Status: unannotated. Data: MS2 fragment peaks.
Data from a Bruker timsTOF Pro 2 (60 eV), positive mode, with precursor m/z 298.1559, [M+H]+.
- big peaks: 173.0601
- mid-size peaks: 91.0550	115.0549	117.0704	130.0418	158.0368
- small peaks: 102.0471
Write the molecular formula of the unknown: C17H19N3O2
Molecular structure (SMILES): CCc1ccc2occ(C(=O)NCCCn3ccnc3)c2c1
